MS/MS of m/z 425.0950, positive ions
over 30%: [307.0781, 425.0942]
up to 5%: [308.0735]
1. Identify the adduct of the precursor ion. [M+Na]+
2. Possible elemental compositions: C18H13F3N6O2 (+1.4 ppm), C8H20ClF4N8O2P (-3.4 ppm), C15H24ClFO9 (-8.7 ppm); 203 CHNOPSFCl formulas within 10 ppm
3. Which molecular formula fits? C18H13F3N6O2
4. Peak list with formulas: 307.0781 C12H11F3N4NaO+
5. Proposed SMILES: N#Cc1ccc(C(=O)N2CCC(c3nc(-c4ccccn4)no3)(C(F)(F)F)C2)[nH]1
6. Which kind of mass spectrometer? Bruker timsTOF Pro 2
7. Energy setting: 20 eV
8. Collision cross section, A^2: 191.9
